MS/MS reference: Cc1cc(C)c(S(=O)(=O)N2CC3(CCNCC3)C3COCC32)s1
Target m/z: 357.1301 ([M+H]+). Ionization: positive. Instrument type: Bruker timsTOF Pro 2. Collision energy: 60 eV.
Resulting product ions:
174.9887 : 25
151.1236 : 100
127.0220 : 100
124.0763 : 22
122.0968 : 23
111.0270 : 66
108.0815 : 49
107.0731 : 15
106.0657 : 21
99.0271 : 89
96.0813 : 32
95.0734 : 26
94.0658 : 60
93.0581 : 16
91.0550 : 14
82.0659 : 29
80.0503 : 23
79.0549 : 13
77.0393 : 40
67.0551 : 14
Ion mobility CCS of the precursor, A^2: 188.2
